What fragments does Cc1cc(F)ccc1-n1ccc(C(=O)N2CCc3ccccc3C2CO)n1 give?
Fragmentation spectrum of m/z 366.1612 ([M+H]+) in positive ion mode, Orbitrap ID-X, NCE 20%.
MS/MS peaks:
strong (>30%): 348.1506 [C21H19FN3O+] 221.0722 146.0961 [C10H12N+]
medium (5-30%): 366.1612 [C21H21FN3O2+]
weak (<5%): 203.0624 [C11H8FN2O+]
